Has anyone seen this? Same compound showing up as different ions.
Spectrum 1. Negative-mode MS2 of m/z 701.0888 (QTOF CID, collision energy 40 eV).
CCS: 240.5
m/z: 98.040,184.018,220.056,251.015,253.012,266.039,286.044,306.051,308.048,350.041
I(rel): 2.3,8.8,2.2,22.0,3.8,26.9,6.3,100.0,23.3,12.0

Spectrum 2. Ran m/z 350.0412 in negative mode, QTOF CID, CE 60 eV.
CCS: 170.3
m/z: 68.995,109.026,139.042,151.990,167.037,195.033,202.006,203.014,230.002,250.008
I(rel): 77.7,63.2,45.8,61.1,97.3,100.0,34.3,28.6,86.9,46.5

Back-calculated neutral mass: 351.0480 from 701.0888 as [2M-H]-, 351.0485 from 350.0412 as [M-H]-.
Formula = C14H13ClF3NO4
Fragments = from the [M-H]- precursor, 230.002 C12H5ClNO2-, 202.006 C11H5ClNO-, 151.990 C7H3ClNO-, 109.026 C4H4F3-, 68.995 CF3-
Smiles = FC(F)(F)C1(C(=O)O)CCN(C(=O)c2ccc(Cl)c(OC)c2)C1
